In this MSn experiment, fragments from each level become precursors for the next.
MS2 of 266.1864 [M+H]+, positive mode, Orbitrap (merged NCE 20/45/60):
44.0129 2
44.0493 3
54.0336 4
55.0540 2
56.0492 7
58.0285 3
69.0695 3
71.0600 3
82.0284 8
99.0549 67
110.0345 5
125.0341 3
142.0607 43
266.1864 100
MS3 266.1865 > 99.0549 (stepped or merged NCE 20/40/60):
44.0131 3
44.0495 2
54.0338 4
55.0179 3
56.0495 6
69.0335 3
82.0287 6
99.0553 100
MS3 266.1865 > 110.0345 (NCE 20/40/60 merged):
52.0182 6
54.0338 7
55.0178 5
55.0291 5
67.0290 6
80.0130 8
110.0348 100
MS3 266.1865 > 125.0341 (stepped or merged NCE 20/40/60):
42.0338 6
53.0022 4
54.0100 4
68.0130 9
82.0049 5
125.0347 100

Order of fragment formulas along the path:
C14H24N3O2+ -(C10H17NO)-> C4H7N2O+
C14H24N3O2+ -(C10H20O)-> C4H4N3O+
C14H24N3O2+ -(C9H19N)-> C5H5N2O2+
MolecularFormula: C14H23N3O2. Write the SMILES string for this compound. CCC(NC(=O)c1cc(=O)[nH]n1C)C1CCCCC1.
